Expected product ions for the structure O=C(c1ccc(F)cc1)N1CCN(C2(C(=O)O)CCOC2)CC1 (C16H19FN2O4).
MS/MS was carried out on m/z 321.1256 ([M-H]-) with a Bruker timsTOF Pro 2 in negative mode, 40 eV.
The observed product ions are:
82.0668 (999), 94.0667 (106), 95.0307 (265), 137.0404 (263), 138.0377 (69), 161.0412 (80), 164.0514 (382), 174.0717 (67), 178.0675 (180), 192.0825 (111), 207.0940 (181), 247.1259 (339)
Collision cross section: 179.6
